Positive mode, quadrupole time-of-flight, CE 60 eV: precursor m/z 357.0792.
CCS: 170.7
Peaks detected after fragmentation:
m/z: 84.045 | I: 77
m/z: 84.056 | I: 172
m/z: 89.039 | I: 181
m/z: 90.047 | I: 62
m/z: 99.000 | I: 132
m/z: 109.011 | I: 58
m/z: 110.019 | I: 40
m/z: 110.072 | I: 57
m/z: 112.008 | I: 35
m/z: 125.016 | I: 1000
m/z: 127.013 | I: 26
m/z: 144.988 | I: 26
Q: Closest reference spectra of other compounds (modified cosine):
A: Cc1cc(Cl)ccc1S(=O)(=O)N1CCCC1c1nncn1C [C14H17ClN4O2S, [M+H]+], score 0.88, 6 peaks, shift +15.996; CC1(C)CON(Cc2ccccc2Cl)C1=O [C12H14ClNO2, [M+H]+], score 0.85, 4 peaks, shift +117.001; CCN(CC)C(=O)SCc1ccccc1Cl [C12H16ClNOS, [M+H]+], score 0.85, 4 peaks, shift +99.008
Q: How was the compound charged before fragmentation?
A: [M+H]+
Q: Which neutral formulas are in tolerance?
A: C11H20N2O7S2 (+2.1 ppm), C14H17ClN4O3S (+2.6 ppm), C12H16F3N2O5P (-8.3 ppm), C11H19Cl2FN6S (-9.5 ppm), C10H19Cl2N6O2P (+9.9 ppm); 141 CHNOPSFCl formulas within 10 ppm
Q: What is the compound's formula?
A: C14H17ClN4O3S
Q: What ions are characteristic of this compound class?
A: 125.016 = chlorobenzyl
Q: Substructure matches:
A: sulfonamide; benzene ring; morpholine; aryl chloride
Q: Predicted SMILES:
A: Cc1cccc(Cl)c1S(=O)(=O)N1CCOCC1c1ncnn1C
